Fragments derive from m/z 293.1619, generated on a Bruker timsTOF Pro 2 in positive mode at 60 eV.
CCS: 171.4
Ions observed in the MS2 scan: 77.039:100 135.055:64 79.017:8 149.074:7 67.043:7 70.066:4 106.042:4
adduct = [M+H]+
neutral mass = 292.1535
precursor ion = C14H21N4O3+
fragments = 135.055 C7H7N2O+; 79.017 C5H3O+; 67.043 C4H5N+
formula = C14H20N4O3
rdbe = 7
groups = amide, methoxy, piperazine, pyrazole
smiles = c1c(C(=O)N2CCN(C(=O)COC)CC2)n[nH]c1C1CC1
